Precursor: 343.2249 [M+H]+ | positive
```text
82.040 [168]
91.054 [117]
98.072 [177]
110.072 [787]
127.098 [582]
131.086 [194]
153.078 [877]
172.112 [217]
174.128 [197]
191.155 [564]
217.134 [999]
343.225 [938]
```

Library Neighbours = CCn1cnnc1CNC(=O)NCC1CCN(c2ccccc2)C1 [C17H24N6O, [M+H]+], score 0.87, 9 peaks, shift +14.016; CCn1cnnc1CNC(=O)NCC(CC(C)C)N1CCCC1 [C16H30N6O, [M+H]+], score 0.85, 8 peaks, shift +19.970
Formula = C18H26N6O
Precursor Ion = C18H27N6O+
Fragments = 217.134 C13H17N2O+; 191.155 C12H19N2+; 153.078 C6H9N4O+; 127.098 C5H11N4+; 110.072 C5H8N3+
Smiles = CCn1cnnc1CNC(=O)NCC1CN(C)CC1c1ccccc1
Instrument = Bruker timsTOF Pro 2
Collision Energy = stepped 20/40/60 eV
Ccs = 181.7
